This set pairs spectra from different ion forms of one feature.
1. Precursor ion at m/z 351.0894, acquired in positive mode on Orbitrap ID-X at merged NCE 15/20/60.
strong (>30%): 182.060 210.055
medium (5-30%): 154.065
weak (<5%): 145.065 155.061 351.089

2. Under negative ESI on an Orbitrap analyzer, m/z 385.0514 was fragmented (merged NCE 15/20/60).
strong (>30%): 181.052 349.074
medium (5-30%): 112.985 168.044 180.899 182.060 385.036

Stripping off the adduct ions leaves 350.0821 from 351.0894 as [M+H]+, 350.0820 from 385.0514 as [M+Cl]-.
{"formula": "C20H15ClN2O2", "fragments": "from the [M+H]+ precursor, 210.055 C13H8NO2+, 182.060 C12H8NO+, 154.065 C11H8N+", "smiles": "Cc1cc(Cl)ccc1NC(=O)CN1C(=O)c2cccc3cccc1c23"}
